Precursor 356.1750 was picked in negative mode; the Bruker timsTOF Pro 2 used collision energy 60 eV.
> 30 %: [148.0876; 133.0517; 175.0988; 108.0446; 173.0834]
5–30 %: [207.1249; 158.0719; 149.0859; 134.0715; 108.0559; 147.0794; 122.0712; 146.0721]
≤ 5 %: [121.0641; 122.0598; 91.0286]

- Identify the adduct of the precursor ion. [M-H]-
- Molecular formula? C18H23N5O3
- 2D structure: c1(C2CC2)n[nH]c(C2CC(OC)CN2C(=O)Cn2cccc(C)c2=O)n1
